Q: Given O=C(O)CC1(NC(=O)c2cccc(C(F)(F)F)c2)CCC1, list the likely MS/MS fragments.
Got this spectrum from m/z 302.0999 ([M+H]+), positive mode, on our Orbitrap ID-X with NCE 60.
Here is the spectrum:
57.0695 6 C4H9+
67.0174 46 C4H3O+
67.0538 13 C5H7+
70.0646 11 C4H8N+
71.0487 24 C4H7O+
95.0486 36 C6H7O+
137.0564 7
145.0253 36 C7H4F3+
163.0358 8
173.0202 100
